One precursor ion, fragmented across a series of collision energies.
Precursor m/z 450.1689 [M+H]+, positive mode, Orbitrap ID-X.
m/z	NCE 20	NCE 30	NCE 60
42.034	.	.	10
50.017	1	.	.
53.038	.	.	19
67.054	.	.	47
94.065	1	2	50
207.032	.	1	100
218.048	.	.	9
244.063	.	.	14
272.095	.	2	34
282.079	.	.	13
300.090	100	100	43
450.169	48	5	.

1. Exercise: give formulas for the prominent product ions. 300.090 C16H15ClN3O+; 282.079 C16H13ClN3+; 272.095 C15H15ClN3+; 244.063 C13H11ClN3+; 94.065 C6H8N+; 67.054 C5H7+; 53.038 C4H5+; 42.034 C2H4N+
2. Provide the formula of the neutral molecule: C24H24ClN5O2
3. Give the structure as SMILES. CC(=O)Nc1ccc(NC(=O)C2CCCN(c3ccc(-c4ccc(Cl)cc4)nn3)C2)cc1
